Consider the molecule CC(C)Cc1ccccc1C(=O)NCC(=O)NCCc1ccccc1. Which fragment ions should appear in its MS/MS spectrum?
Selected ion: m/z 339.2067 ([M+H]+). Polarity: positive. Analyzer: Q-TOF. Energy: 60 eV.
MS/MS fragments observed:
Dominant [above 30% of base peak]: [128.0625 / 143.0862]
Intermediate [5-30%]: [127.0547 / 105.0704 / 115.0548 / 91.0547]
Minor [below 5%]: [141.0703]
CCS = 186.0
